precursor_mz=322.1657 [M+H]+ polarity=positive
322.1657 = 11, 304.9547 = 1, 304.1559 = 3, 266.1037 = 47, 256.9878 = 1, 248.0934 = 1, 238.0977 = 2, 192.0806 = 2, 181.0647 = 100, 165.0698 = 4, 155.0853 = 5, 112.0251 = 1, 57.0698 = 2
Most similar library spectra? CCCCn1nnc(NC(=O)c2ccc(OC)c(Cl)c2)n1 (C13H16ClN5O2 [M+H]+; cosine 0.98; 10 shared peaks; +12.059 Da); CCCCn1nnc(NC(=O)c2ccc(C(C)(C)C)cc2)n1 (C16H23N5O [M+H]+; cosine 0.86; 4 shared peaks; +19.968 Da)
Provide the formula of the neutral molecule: C18H19N5O
Annotated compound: N-(2-butyl-2H-tetraazol-5-yl)[1,1'-biphenyl]-4-carboxamide
Structure, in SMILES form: CCCCn1nnc(NC(=O)c2ccc(-c3ccccc3)cc2)n1
Instrument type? Orbitrap ID-X
CE: 30% (normalized)
